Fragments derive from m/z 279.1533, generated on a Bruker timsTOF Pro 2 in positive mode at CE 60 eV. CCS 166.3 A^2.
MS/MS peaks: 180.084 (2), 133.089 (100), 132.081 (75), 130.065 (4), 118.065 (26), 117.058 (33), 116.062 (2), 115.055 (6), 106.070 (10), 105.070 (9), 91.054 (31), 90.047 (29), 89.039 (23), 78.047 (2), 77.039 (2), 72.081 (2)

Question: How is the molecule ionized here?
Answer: [M+H]+
Question: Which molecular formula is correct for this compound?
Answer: C15H22N2OS
Question: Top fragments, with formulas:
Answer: 133.089 C9H11N+, 132.081 C9H10N+, 117.058 C8H7N+
Question: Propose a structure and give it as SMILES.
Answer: c1(NC(C)C(=O)N2CCCC2)cccc(CSC)c1
